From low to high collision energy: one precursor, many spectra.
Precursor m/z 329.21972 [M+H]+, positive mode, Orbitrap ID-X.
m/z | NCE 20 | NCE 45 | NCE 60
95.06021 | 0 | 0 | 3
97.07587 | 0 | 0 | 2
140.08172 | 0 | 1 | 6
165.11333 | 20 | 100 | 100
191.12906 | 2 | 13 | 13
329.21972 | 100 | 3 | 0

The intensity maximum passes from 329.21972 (C16H25N8+) at low energy to 165.11333 (C8H13N4+) at high energy.
Fragments	191.12906 C10H15N4+, 165.11333 C8H13N4+
Formula	C16H24N8
Name	2-{4-[4-(dimethylamino)pyrimidin-2-yl]piperazin-1-yl}-N,N-dimethylpyrimidin-4-amine
Smiles	CN(C)c1ccnc(N2CCN(c3nccc(N(C)C)n3)CC2)n1
